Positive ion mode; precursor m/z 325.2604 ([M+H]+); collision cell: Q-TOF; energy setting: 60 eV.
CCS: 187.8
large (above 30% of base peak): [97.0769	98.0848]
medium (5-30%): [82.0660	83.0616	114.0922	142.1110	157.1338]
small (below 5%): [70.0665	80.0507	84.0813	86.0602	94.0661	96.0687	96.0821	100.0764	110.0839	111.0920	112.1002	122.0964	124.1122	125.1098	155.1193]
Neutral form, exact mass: 324.2525
Can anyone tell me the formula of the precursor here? C17H33N4O2+
Chemical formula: C17H32N4O2
Structure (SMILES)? COCCN1CCN(CC(=O)NC2CCN(C3CC3)CC2)CC1
